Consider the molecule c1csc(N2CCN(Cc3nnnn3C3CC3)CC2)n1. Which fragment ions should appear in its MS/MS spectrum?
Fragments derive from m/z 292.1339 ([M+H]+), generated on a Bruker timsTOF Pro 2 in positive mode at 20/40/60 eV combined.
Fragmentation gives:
# 30-100%
182.075 / 127.033
# 5-30%
82.065 / 153.048 / 101.017 / 292.134 / 80.049 / 100.022 / 184.071
# 0-5%
139.033 / 125.017 / 111.001
Collision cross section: 163.4
